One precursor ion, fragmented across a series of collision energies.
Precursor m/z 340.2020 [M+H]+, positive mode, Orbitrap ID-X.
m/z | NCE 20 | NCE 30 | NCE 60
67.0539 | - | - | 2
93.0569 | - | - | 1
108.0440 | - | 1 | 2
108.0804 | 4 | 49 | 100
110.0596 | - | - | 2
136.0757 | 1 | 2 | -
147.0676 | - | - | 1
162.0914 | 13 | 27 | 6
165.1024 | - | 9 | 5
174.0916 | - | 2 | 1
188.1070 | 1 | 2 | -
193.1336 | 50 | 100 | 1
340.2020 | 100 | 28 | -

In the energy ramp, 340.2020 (C20H26N3O2+) starts as the base peak and 108.0804 (C7H10N+) ends as it.
fragments	193.1336 C11H17N2O+; 162.0914 C10H12NO+; 108.0804 C7H10N+
formula	C20H25N3O2
class	Indoles and derivatives / N-alkylindoles
smiles	COc1ccc2c(ccn2CCCNC(=O)Cn2c(C)ccc2C)c1
name	2-(2,5-dimethyl-1H-pyrrol-1-yl)-N-[3-(5-methoxy-1H-indol-1-yl)propyl]acetamide
